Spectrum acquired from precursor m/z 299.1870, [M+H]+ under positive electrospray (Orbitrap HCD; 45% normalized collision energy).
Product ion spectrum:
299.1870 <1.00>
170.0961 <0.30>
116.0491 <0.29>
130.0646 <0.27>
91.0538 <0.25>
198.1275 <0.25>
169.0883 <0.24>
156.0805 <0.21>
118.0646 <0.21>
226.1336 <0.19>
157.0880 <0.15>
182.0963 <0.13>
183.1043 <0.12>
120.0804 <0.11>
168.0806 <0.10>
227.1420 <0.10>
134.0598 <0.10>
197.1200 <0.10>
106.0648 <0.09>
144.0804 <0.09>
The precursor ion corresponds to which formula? C17H23N4O+. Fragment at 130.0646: C9H8N+. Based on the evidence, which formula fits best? C17H22N4O. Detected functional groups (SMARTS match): amide; benzene ring. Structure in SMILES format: CCC(=O)NCc1cccc(-n2cc(C3CCCC3)nn2)c1.
